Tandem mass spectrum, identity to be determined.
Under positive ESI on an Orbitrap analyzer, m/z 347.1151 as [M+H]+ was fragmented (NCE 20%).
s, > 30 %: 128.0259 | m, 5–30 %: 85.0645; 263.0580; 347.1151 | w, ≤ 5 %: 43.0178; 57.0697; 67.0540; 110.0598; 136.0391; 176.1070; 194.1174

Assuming [M+H]+, subtracting the adduct gives 347.1151 - 1.0073 = 346.1078 Da for the neutral.
formula_candidates=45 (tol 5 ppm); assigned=C18H19ClN2O3; error=-1.7 ppm; rdbe=10
The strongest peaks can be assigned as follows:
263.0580 C13H12ClN2O2+, loss of C5H8O
128.0259 C6H7ClN+, loss of C12H13NO3
85.0645 C5H9O+, loss of C13H11ClN2O2
67.0540 C5H7+, loss of C13H13ClN2O3
Putative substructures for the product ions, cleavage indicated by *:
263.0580 *Oc1cccc(NC(=O)Nc2ccc(Cl)cc2)c1
128.0259 *Nc1ccc(Cl)cc1
85.0645 *CC1CCCO1
It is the C18H19ClN2O3 compound drawn as O=C(Nc1ccc(Cl)cc1)Nc1cccc(OCC2CCCO2)c1.
